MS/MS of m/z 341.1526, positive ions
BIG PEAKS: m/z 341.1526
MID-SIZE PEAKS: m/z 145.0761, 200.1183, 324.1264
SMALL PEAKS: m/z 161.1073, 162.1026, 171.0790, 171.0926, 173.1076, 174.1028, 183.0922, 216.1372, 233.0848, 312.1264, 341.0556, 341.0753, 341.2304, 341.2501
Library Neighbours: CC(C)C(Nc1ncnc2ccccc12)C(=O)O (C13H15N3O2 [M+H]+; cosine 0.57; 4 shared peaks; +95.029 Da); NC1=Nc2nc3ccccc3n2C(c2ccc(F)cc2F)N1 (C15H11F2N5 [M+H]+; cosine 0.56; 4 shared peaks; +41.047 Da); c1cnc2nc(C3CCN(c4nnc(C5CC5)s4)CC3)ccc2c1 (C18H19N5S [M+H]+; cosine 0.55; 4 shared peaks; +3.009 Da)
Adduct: [M+H]+
Formula: C19H21ClN4
Fragments: 324.1264 C19H19ClN3+; 200.1183 C12H14N3+; 145.0761 C9H9N2+
Groups: secondary amine, aniline nitrogen, benzene ring, piperidine, aryl chloride
Smiles: Clc1cccc(CN=C2Nc3ccccc3NC23CCNCC3)c1
Name: Liproxstatin-1
Instrument: Orbitrap ID-X
Collision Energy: NCE 20
